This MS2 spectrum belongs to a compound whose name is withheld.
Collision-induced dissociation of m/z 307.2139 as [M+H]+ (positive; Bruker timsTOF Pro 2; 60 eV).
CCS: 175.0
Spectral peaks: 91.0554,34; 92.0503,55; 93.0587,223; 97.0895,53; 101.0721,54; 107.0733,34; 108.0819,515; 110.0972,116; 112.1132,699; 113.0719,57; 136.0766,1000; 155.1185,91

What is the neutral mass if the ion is [M+H]+? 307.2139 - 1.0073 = 306.2066 Da.
Only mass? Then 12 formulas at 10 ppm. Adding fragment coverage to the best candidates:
C16H26N4O2 +3.4 ppm, 100%
C11H24F2N8 -8.4 ppm, 95%
C9H23FN10O +8.5 ppm, 63%
For C16H26N4O2, m/z 101.0721 corresponds to C4H9N2O+; C11H24F2N8 offers no such fragment.
Chosen: C16H26N4O2. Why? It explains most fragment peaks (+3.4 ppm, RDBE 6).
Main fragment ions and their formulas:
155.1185 C8H15N2O+, loss of C8H12N2O
136.0766 C8H10NO+, loss of C8H17N3O
113.0719 C5H9N2O+, loss of C11H18N2O
112.1132 C7H14N+, loss of C9H13N3O2
110.0972 C7H12N+, loss of C9H15N3O2
108.0819 C7H10N+, loss of C9H17N3O2
93.0587 C6H7N+, loss of C10H20N3O2
Annotated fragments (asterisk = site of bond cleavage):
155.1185 *C(=O)NC(C)CN1CCCC1
136.0766 *Cc1c(C)cc(C)[nH]c1=O
113.0719 *CNC(=O)NC(C)C*
112.1132 *C(C)CN1CCCC1
Assigned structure Cc1cc(C)c(CNC(=O)NC(C)CN2CCCC2)c(=O)[nH]1; molecular formula C16H26N4O2.
